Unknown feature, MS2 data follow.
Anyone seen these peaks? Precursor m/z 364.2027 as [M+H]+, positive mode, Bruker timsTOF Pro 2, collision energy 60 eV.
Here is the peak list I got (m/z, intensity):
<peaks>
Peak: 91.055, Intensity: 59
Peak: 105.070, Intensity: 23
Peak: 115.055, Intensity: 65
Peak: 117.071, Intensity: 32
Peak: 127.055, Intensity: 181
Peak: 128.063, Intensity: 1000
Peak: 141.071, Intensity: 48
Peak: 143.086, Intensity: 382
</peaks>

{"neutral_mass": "363.1947", "precursor_ion": "C22H26N3O2+", "fragments": "143.086 C11H11+; 128.063 C10H8+; 127.055 C10H7+", "diagnostic_ions": "91.055 = benzyl/tropylium", "formula": "C22H25N3O2", "rdbe": "12", "groups": "amide, benzene ring", "smiles": "CC(C)Cc1ccccc1C(=O)NC(C)Cn1ncc2ccccc2c1=O"}
